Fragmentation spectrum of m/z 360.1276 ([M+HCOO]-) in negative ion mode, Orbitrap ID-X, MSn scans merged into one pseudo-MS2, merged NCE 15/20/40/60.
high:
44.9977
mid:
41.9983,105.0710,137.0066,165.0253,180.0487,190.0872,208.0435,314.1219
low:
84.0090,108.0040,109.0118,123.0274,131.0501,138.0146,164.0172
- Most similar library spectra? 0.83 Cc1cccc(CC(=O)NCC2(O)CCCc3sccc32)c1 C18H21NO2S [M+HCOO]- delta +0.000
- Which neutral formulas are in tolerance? C18H21NO2S (+0.3 ppm), C16H15F2N5 (-0.5 ppm), C8H19F2N7O2S (+1.6 ppm), C12H24Cl2FN3O (+4.3 ppm); 19 CHNOPSFCl formulas within 5 ppm
- Identify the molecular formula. C18H21NO2S
- Give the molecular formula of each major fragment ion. 314.1219 C18H20NO2S-, 137.0066 C7H5OS-, 41.9983 CNO-
- Which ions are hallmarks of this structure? 41.9983 = cyanate
- Annotation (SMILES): CSc1ccc(C(O)CNC(=O)Cc2cccc(C)c2)cc1
